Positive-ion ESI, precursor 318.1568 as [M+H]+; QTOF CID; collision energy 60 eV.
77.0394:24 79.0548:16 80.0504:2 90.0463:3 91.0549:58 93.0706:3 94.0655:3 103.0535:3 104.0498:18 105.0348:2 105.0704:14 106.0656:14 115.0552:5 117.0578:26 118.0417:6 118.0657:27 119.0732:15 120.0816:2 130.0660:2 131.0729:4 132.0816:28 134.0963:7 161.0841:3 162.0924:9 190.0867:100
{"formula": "C15H19N5O3", "smiles": "C1COCCN1c1ccc(C(=O)N(C)Cc2n[nH]c(=O)[nH]2)cc1"}
